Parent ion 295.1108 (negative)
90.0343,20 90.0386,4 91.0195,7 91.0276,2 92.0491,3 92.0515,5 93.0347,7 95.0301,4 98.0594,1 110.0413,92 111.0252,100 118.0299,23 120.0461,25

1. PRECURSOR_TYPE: [M-H]-
2. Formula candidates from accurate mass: C14H17FN2O4 (+2.8 ppm), C9H17F5N2O3 (+7.2 ppm), C9H15F3N6O2 (-9.4 ppm); 32 CHNOPSFCl formulas within 10 ppm
3. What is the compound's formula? C14H17FN2O4
4. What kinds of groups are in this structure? amide; alcohol; benzene ring; piperidine; aryl fluoride
5. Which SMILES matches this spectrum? Fc1ccccc1OCC(=O)N1CCC(O)(C(N)=O)CC1
6. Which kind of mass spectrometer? Bruker timsTOF Pro 2
7. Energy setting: 60 eV
8. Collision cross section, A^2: 169.2
